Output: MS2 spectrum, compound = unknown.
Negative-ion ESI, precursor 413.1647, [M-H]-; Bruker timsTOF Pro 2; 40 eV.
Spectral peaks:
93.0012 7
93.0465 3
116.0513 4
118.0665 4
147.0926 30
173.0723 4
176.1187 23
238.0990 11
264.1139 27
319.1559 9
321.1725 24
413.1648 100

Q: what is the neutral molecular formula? C21H26N4O3S. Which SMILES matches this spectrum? CCS(=O)(=O)N1CCC(Nc2ncccc2C(=O)N2CCc3ccccc32)CC1.
